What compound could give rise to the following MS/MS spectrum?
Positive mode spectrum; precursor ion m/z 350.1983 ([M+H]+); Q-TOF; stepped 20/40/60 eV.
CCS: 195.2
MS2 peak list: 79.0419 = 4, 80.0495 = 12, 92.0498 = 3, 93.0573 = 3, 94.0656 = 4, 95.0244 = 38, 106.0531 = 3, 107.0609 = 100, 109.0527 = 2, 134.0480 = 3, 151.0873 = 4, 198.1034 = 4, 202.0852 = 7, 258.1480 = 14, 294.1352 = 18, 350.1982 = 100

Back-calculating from [M+H]+, 350.1983 - 1.0073 yields a neutral mass of 349.1910 Da.
For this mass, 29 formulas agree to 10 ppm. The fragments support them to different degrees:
C17H24FN5O2 -1.1 ppm, 92%
C12H25ClFN9 +1.4 ppm, 98%
C20H23N5O +2.2 ppm, 100%
C12H27N7O3S +4.1 ppm, 94%
C17H27N5OS -7.5 ppm, 92%
Coverage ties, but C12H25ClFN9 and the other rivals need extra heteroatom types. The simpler C20H23N5O is right (+2.2 ppm; RDBE 12).
Explained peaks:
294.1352 C16H16N5O+, loss of butene (C4H8)
258.1480 C14H18N4O+, loss of C6H6N
202.0852 C10H10N4O+, loss of C10H14N
107.0609 C6H7N2+, loss of C14H17N3O
95.0244 C4H3N2O+, loss of C16H21N3
80.0495 C5H6N+, loss of C15H18N4O
79.0419 C5H5N+, loss of C15H19N4O
Hit: 1-tert-butyl-N-[(pyridin-3-yl)methyl]-N-[(pyridin-4-yl)methyl]-1H-pyrazole-4-carboxamide, C20H23N5O, CC(C)(C)n1cc(C(=O)N(Cc2ccncc2)Cc2cccnc2)cn1
